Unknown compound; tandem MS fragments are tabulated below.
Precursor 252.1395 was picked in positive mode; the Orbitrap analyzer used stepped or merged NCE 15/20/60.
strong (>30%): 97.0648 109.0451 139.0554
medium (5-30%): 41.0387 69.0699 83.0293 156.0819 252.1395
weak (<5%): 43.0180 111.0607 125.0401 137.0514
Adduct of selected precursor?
[M+H]+
Identify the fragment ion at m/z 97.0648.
C6H9O+
Fingerprint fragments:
109.0451 = fluorobenzyl
What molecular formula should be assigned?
C14H18FNO2
List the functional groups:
amide; methoxy; benzene ring; aryl fluoride
Predicted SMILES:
COc1ccc(F)cc1CNC(=O)C1CC1(C)C
